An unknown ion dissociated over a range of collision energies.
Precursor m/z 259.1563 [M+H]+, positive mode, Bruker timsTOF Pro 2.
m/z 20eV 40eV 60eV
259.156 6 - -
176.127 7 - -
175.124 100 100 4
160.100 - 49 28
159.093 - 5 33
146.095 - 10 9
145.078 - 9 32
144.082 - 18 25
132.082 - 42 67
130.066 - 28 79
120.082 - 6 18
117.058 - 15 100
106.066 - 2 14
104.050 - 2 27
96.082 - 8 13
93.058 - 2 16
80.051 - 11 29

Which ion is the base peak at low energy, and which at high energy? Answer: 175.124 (C11H15N2+) and 117.058 (C8H7N+), respectively.
Question: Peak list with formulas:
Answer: 175.124 C11H15N2+, 160.100 C10H12N2+, 159.093 C10H11N2+, 145.078 C9H9N2+, 144.082 C10H10N+, 132.082 C9H10N+, 130.066 C9H8N+, 120.082 C8H10N+
Question: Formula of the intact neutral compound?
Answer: C14H18N4O
Question: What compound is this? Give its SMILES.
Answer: Cc1nnc(CN2CCC(c3ccncc3)CC2)o1
